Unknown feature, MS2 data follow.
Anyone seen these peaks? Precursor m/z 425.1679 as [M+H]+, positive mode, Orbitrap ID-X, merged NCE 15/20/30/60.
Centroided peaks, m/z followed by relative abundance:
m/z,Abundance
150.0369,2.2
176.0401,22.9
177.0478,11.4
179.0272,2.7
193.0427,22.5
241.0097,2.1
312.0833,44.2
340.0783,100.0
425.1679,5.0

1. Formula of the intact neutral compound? C19H28N4O3S2
2. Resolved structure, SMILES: CCCN(C)S(=O)(=O)c1cc(-c2nc(C)cs2)n(CC(=O)N2CCCCC2)c1
3. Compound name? N-METHYL-5-(4-METHYL-1,3-THIAZOL-2-YL)-1-[2-OXO-2-(PIPERIDIN-1-YL)ETHYL]-N-PROPYL-1H-PYRROLE-3-SULFONAMIDE
